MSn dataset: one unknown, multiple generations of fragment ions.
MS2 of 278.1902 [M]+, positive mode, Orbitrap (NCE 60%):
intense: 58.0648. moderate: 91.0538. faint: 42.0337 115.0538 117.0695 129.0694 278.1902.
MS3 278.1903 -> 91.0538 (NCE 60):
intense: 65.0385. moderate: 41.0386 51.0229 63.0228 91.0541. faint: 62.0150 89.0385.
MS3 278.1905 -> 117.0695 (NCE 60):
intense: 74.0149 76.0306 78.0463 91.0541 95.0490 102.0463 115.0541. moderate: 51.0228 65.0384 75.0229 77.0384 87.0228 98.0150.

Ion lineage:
C20H24N+ -(C11H15N)-> C9H9+
FORMULA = C20H24N+
SMILES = C[N+]1(C)CCC(=C(c2ccccc2)c2ccccc2)CC1
NAME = Diphemanil
